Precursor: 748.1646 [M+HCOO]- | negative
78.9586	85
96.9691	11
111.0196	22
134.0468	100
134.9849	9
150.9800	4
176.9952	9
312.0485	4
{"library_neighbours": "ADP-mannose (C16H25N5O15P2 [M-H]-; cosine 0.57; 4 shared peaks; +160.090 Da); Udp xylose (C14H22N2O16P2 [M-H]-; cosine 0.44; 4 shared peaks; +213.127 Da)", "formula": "C25H34N7O13PS", "precursor_ion": "C26H35N7O15PS-", "fragments": "134.0468 C5H4N5-; 111.0196 C4H3N2O2-; 96.9691 H2O4P-; 78.9586 O3P-", "groups": "alcohol, methoxy, imidazole, pyrimidine", "smiles": "COC1C(OP(=O)(OCC2OC(n3cnc4c(N)ncnc43)CC2O)SCOC(=O)OC(C)C)C(CO)OC1n1ccc(=O)[nH]c1=O", "name": "Inarigivir soproxil", "instrument": "Orbitrap ID-X", "collision_energy": "60% (normalized)"}
